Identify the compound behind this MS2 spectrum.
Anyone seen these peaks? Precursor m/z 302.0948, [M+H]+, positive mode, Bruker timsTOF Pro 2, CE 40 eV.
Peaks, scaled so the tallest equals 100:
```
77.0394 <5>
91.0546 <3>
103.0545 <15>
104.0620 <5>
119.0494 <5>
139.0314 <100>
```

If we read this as [M+H]+, the neutral should be 302.0948 - 1.0073 = 301.0875 Da.
45 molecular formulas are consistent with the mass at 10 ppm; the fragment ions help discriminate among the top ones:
C17H16ClNO2 +1.9 ppm, 100%
C13H9F2N7 -4.1 ppm, 100%
C12H17Cl2N5 +4.7 ppm, 100%
C8H15N9S2 -5.5 ppm, 100%
C11H11N9S +5.7 ppm, 100%
Coverage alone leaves C17H16ClNO2 and C13H9F2N7 tied. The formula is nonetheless C17H16ClNO2 (+1.9 ppm, RDBE 10).
Explaining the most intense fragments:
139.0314 C8H8Cl+, loss of C9H9NO2
119.0494 C8H7O+, loss of C9H10ClNO
104.0620 C8H8+, loss of C9H9ClNO2
103.0545 C8H7+, loss of C9H10ClNO2
91.0546 C7H7+, loss of C10H10ClNO2; benzyl/tropylium
77.0394 C6H5+, loss of C11H12ClNO2; phenyl
The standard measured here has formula C17H16ClNO2 and structure Cc1ccc(Cl)cc1CNC(=O)C1COc2ccccc21.
